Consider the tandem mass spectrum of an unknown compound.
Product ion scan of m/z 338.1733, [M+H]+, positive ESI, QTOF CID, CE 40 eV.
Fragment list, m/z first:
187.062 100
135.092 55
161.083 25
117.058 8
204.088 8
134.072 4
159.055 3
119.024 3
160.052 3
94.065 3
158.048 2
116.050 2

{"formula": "C17H19N7O", "smiles": "N(C(=O)Nc1ccc(-n2cccn2)nc1)C1CCCc2c1cnn2C"}
